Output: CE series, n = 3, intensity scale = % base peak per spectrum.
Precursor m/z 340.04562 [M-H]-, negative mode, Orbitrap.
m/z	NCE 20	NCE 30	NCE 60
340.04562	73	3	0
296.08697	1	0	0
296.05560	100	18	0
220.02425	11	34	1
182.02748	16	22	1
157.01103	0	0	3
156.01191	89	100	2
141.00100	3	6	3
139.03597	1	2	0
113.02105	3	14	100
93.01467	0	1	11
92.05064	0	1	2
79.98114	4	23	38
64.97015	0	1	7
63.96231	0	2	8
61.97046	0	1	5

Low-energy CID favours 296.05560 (C14H12F2NO2S-), whereas high-energy CID favours 113.02105 (C6H3F2-).
From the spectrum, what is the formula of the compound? C15H13F2NO4S. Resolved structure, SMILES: O=S(=O)(NC(C)c1cc(F)ccc1F)c1cccc(C(=O)O)c1. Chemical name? 3-{[1-(2,5-difluorophenyl)ethyl]sulfamoyl}benzoic acid.
